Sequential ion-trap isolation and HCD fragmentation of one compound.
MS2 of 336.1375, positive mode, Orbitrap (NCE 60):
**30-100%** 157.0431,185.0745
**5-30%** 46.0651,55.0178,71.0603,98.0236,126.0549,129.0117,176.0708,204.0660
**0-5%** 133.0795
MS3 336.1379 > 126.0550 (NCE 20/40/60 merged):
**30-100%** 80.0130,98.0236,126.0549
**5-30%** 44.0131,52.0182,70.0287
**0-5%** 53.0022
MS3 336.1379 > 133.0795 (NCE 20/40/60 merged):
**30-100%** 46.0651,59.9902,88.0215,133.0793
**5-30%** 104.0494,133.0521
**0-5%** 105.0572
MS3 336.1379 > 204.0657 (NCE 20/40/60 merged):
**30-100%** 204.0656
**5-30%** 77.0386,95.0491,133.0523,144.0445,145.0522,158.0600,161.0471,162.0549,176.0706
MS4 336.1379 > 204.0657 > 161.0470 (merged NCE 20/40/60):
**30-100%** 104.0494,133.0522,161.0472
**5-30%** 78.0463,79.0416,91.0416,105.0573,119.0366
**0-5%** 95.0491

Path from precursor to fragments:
C16H22N3O3S+ -(C10H14N2OS)-> C6H8NO2+
C16H22N3O3S+ -(C11H9NO3)-> C5H13N2S+
C16H22N3O3S+ -(C5H12N2S)-> C11H10NO3+ -(C2H3O)-> C9H7NO2+
Precursor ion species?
[M+H]+
So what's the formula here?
C16H21N3O3S
Canonical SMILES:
CCN=C1SC(C(=O)Nc2ccccc2OC)CC(=O)N1CC
